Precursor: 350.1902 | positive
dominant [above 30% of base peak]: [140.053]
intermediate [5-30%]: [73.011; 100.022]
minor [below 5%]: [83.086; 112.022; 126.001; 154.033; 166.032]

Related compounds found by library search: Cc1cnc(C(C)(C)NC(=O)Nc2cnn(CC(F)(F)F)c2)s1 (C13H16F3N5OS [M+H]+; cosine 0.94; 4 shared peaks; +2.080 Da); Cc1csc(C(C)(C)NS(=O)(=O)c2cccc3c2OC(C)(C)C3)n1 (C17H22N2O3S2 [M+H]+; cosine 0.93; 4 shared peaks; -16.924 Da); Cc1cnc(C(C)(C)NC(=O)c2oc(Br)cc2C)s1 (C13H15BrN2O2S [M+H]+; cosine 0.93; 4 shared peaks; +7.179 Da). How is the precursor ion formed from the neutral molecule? [M+H]+. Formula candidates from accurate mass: C18H27N3O2S (+1.5 ppm), C17H32ClNO2S (-3.7 ppm), C20H25F2NO2 (-6.9 ppm); 38 CHNOPSFCl formulas within 10 ppm. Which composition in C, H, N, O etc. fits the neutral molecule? C18H27N3O2S. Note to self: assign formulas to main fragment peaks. 140.053 C7H10NS+; 100.022 C4H6NS+; 83.086 C6H11+. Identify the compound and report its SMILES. Cc1cnc(C(C)(C)NC(=O)C2CN(C(=O)C3CCCCC3)C2)s1. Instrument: Bruker timsTOF Pro 2. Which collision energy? 60 eV. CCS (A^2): 182.5.
